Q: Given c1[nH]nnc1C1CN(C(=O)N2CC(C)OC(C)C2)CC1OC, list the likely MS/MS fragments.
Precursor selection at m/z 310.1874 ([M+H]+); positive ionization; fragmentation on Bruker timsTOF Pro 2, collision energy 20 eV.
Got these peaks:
large (over 30%): m/z 195.0881 [C8H11N4O2+],310.1877 [C14H24N5O3+]
medium (5 to 30%): m/z 96.0557 [C4H6N3+],116.1072 [C6H14NO+],142.0867 [C7H12NO2+]
small (up to 5%): m/z 92.0497,124.0763 [C7H10NO+],135.0557 [C7H7N2O+],282.1817
Collision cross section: 174.2
